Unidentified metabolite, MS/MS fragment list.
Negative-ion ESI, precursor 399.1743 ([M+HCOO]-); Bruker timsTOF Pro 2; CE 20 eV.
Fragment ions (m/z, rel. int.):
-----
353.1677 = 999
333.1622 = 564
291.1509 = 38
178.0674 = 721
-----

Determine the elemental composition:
C18H24F2N2O3
Compound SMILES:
CC(CC(=O)NC(CC(N)=O)C1CCOCC1)c1ccc(F)cc1F
